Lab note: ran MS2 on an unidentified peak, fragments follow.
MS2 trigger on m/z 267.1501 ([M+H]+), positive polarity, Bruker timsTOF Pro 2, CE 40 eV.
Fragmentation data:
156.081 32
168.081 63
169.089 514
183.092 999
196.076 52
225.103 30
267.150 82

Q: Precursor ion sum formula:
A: C17H19N2O+
Q: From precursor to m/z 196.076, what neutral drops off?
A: C4H9N
Q: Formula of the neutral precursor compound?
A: C17H18N2O
Q: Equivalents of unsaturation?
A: 10
Q: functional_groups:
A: amide; benzene ring; pyridine
Q: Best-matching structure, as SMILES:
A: C(=O)(CCC=C)NCc1ccc(-c2cccnc2)cc1
Q: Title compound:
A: N-{[4-(pyridin-3-yl)phenyl]methyl}pent-4-enamide
